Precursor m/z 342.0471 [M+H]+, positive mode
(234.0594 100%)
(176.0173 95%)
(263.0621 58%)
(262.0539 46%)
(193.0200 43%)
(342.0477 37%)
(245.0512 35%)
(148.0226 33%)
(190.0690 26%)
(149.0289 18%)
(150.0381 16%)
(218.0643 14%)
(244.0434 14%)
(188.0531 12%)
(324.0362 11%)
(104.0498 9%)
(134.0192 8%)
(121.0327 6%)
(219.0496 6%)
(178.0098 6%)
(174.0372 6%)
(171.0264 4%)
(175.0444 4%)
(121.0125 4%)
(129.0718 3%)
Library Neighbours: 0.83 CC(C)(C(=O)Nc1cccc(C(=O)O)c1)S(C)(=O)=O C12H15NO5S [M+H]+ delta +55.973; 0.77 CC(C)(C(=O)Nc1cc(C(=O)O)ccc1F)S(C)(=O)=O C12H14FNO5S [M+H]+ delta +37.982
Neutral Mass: 341.0392
Candidate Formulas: C14H15NO5S2 (+1.9 ppm), C12H12N3O7P (-4.3 ppm), C11H13F2NO7S (+5.1 ppm), C11H17Cl2N3O3S (+9.0 ppm); 109 CHNOPSFCl formulas within 10 ppm
Formula: C14H15NO5S2
Precursor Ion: C14H16NO5S2+
Smiles: CC(C)(C(=O)Nc1ccc2sc(C(=O)O)cc2c1)S(C)(=O)=O
Instrument: Bruker timsTOF Pro 2
Collision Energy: 20/40/60 eV combined
Ccs: 179.2
